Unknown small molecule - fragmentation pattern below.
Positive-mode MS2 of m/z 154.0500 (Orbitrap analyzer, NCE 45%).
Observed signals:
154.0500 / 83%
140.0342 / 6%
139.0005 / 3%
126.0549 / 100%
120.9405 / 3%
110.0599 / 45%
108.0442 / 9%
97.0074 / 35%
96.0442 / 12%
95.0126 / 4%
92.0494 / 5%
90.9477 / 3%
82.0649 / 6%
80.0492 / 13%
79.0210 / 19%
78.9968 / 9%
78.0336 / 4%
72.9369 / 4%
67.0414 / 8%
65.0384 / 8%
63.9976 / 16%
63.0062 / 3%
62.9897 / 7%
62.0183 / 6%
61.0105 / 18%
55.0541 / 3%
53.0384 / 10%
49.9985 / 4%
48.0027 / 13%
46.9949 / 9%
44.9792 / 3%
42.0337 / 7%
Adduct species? [M+H]+. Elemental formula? C7H7NO3. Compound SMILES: Cn1cc(C(=O)O)ccc1=O.
